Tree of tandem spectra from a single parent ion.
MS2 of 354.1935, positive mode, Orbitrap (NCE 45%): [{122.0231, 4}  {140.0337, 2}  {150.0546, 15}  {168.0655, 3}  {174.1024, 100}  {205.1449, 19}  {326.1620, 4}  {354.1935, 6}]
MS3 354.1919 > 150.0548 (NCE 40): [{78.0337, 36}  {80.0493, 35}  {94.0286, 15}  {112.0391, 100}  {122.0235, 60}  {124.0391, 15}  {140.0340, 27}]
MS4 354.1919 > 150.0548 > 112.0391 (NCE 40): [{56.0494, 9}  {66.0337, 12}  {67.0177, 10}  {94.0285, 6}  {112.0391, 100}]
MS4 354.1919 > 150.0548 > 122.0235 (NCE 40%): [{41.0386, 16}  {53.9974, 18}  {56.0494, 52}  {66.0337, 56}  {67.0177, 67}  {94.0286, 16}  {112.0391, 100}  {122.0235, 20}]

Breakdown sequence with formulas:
C19H24N5O2+ -(C11H16N4)-> C8H8NO2+ -(C3H2)-> C5H6NO2+
C19H24N5O2+ -(C11H16N4)-> C8H8NO2+ -(C2H4)-> C6H4NO2+
{"adduct": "[M+H]+", "formula": "C19H23N5O2", "smiles": "CCOc1ncccc1C(=O)N(C)C1CN(c2cc3c(nn2)CCC3)C1"}
